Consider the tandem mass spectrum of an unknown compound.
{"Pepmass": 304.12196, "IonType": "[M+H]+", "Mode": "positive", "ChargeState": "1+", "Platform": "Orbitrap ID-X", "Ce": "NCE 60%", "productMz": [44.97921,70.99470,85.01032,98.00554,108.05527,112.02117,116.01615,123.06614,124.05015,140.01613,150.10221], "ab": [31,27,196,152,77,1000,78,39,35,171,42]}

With [M+H]+ as the ion type, we get M = 304.12196 - 1.0073 = 303.1147.
5 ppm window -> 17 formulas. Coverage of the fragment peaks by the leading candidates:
C11H15F2N5O3 +1.3 ppm, 10%
C9H17F4N5S +2.0 ppm, 76%
C13H21NO5S +2.1 ppm, 90%
C14H17N5OS -2.3 ppm, 100%
Since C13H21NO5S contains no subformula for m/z 123.06614, and C14H17N5OS yields C5H7N4+, the latter is preferred.
Looks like C14H17N5OS is the answer: fragments fit, -2.3 ppm, RDBE 9.
Going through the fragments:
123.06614 C5H7N4+, loss of C9H11NOS
112.02117 C5H6NS+, loss of C9H12N4O
98.00554 C4H4NS+, loss of C10H14N4O
Fragment-to-structure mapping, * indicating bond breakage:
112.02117 *CCc1cscn1
98.00554 *Cc1cscn1
So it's CC(C)c1nn(C)cc1-c1noc(CCc2cscn2)n1, which fits C14H17N5OS.
